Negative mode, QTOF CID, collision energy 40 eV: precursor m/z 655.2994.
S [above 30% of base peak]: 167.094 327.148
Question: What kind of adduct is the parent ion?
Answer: [2M-H]-
Question: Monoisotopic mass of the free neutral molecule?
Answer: 328.1535
Question: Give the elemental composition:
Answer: C17H20N4O3
Question: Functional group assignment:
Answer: amide, benzene ring, piperidine
Question: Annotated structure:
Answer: O=C(Cc1ccc2c(c1)CCO2)N1CCCC(c2nc(=O)[nH][nH]2)C1
Question: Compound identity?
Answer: 5-{1-[2-(2,3-dihydro-1-benzofuran-5-yl)acetyl]piperidin-3-yl}-2,3-dihydro-1H-1,2,4-triazol-3-one
